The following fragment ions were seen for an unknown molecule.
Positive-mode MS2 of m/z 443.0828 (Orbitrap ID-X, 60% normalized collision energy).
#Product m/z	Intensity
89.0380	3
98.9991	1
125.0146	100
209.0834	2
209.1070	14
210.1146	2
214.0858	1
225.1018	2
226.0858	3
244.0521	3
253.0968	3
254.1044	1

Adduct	[M+H]+
Formula	C22H19ClN2O4S
Rdbe	14
Smiles	Cc1ccc2c(c1)N(C)C(=O)c1cc(NS(=O)(=O)Cc3ccccc3Cl)ccc1O2
